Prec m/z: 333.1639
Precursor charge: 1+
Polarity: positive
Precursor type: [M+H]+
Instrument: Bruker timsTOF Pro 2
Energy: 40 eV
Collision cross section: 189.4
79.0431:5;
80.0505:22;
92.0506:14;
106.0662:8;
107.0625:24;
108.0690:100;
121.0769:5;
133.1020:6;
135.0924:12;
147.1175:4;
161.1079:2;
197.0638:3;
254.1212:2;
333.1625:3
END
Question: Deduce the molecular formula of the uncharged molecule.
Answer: C18H24N2O2S
Question: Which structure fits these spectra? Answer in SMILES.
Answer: CC(C)(C)c1ccc(S(=O)(=O)CCNCc2ccncc2)cc1
